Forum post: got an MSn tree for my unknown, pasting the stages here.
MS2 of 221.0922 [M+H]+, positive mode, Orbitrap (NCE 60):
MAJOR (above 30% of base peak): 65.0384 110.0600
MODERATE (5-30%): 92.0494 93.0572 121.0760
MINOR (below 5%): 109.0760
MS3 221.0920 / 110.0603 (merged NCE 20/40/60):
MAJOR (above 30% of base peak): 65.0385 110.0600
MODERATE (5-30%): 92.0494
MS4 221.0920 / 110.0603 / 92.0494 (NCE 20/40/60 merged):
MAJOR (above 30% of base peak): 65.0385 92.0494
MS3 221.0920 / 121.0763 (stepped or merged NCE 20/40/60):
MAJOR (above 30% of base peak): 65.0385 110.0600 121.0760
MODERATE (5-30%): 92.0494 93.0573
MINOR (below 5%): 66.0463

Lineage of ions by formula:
C11H13N2O3+, minus C5H5NO2 gives C6H8NO+, minus H2O gives C6H6N+
C11H13N2O3+, minus C4H4O3 gives C7H9N2+
FORMULA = C11H12N2O3
SMILES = O=C(O)C1CC(=O)N(Cc2ccccn2)C1
